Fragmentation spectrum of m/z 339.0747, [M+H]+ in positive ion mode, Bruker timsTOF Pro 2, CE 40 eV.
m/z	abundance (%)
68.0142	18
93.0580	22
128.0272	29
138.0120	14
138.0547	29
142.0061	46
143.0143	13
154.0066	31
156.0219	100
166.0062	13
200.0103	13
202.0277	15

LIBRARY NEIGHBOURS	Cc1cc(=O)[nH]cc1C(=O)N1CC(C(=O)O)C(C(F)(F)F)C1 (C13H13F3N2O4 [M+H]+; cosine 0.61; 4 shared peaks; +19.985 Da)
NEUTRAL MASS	338.0669
CANDIDATE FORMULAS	C15H15ClN2O5 (+1.4 ppm), C11H8F2N8O3 (-3.9 ppm), C9H15F5N4S2 (+4.7 ppm), C14H10N8OS (-7.1 ppm); 111 CHNOPSFCl formulas within 10 ppm
FORMULA	C15H15ClN2O5
SMILES	CC(C)c1cc(C(=O)Nc2ccc(OCC(=O)O)c(Cl)c2)on1
